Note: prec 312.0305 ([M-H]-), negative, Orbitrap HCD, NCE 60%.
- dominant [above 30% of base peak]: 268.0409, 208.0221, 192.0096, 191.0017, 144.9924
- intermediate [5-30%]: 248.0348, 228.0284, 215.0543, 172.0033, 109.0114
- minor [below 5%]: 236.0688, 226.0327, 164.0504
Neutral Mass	313.0384
Formula	C14H10F3NO2S
Rdbe	9
Groups	carboxylic acid; aniline nitrogen; benzene ring; trifluoromethyl
Smiles	Nc1cc(C(F)(F)F)ccc1Sc1ccccc1C(=O)O
